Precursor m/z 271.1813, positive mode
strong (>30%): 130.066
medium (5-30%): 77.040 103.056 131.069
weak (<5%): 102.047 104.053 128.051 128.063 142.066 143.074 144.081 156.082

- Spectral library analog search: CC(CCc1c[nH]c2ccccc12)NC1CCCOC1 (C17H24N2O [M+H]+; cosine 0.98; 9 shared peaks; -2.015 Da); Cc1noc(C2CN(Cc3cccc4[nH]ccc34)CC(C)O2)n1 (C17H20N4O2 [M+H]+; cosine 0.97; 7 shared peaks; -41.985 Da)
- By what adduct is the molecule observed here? [M+H]+
- Which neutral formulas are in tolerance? C17H22N2O (+3.0 ppm), C7H20F2N8O (+4.5 ppm), C11H24F2N2O3 (-5.5 ppm); 11 CHNOPSFCl formulas within 10 ppm
- Elemental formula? C17H22N2O
- Assign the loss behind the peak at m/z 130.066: C8H15NO
- Indicative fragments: 77.040 = phenyl
- Structure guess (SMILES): CC(C1CC1)N(C)C(=O)CCc1ccc2[nH]ccc2c1
- Putative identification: N-(1-cyclopropylethyl)-3-(1H-indol-5-yl)-N-methylpropanamide
- Instrument: Bruker timsTOF Pro 2
- Energy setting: 60 eV
- Collision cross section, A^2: 167.2
